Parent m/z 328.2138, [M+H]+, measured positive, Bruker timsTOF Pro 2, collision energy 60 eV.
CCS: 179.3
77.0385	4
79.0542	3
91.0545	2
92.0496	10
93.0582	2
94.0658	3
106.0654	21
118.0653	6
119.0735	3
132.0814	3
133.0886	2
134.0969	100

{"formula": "C18H25N5O", "fragments": "134.0969 C9H12N+, 106.0654 C7H8N+, 92.0496 C6H6N+", "smiles": "Cc1ccnc(C(C)(C)C(=O)N2CC(N)C(c3cn(C)cn3)C2)c1"}
